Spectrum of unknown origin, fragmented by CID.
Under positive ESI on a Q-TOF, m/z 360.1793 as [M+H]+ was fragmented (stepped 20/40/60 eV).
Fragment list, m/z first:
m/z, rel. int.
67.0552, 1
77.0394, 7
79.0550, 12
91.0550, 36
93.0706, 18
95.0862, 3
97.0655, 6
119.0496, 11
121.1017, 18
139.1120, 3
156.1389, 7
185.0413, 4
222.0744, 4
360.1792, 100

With [M+H]+ as the ion type, we get M = 360.1793 - 1.0073 = 359.1720.
Elemental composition C18H24F3NO3 (+3.3 ppm, RDBE 6), picked from 55 formulas within 10 ppm.
Interpreting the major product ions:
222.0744 C9H11F3NO2+, loss of C9H14O
185.0413 C9H7F2O2+, loss of C9H18FNO
156.1389 C9H18NO+, loss of C9H7F3O2
121.1017 C9H13+, loss of C9H12F3NO3
119.0496 C8H7O+, loss of C10H18F3NO2
97.0655 C6H9O+, loss of C12H16F3NO2
95.0862 C7H11+, loss of C11H14F3NO3
ID: C1CCC2(CCC(NC(CO)c3ccccc3OC(F)(F)F)CC2)O1  FORMULA: C18H24F3NO3
